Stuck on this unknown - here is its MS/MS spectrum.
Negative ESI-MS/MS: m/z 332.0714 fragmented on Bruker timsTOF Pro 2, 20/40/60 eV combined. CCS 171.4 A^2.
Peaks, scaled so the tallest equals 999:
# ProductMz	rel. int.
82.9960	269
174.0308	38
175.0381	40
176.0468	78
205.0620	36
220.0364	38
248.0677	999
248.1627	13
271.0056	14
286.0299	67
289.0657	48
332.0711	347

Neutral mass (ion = [M-H]-): 332.0714 + 1.0073 = 333.0787 Da.
Entry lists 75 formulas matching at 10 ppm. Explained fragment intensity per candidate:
C15H15N3O4S +1.0 ppm, 99%
C13H17F2N3OS2 +1.7 ppm, 99%
C12H13F2N3O6 +4.3 ppm, 99%
Product-ion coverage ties C15H15N3O4S with C12H13F2N3O6; formula assigned as C15H15N3O4S (+1.0 ppm, RDBE 10).
Fragment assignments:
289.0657 C14H13N2O3S-, loss of CHNO
286.0299 C13H8N3O3S-, loss of ethanol (C2H6O)
248.0677 C11H10N3O4-, loss of C4H4S
220.0364 C9H6N3O4-, loss of C6H8S
176.0468 C8H6N3O2-, loss of C7H8O2S
174.0308 C8H4N3O2-, loss of C7H10O2S
82.9960 C4H3S-, loss of C11H11N3O4
Which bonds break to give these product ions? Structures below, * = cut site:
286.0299 *C(=O)C1=C(C)Nc2[nH]c(=O)[nH]c(=O)c2C1c1cccs1
248.0677 *C1C(C(=O)OCC)=C(C)Nc2[nH]c(=O)[nH]c(=O)c21
220.0364 *OC(=O)C1=C(C)Nc2[nH]c(=O)[nH]c(=O)c2C1*
176.0468 *C1=C(C)Nc2[nH]c(=O)[nH]c(=O)c2C1*
Taken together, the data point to CCOC(=O)C1=C(C)Nc2[nH]c(=O)[nH]c(=O)c2C1c1cccs1 (C15H15N3O4S).
